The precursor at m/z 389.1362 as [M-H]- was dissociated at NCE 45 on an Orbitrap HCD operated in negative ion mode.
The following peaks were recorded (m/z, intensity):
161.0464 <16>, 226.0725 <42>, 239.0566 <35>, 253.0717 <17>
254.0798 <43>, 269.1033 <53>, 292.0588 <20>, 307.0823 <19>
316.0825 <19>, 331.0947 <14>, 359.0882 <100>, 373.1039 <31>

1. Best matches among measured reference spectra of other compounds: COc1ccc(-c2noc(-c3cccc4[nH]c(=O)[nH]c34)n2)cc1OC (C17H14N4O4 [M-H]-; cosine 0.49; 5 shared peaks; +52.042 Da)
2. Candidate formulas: C25H20F2O2 (+0.9 ppm), C20H18N6O3 (-1.4 ppm), C15H27ClN6S2 (+2.0 ppm), C22H21F3O3 (-2.1 ppm), C10H19ClF4N10 (+4.1 ppm); 72 CHNOPSFCl formulas within 5 ppm
3. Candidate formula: C20H18N6O3
4. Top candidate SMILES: c1(Nc2nc(-c3ccc(OC)c(OC)c3)cc3nccn23)ncccc1C(N)=O
5. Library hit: BAY 61-3606
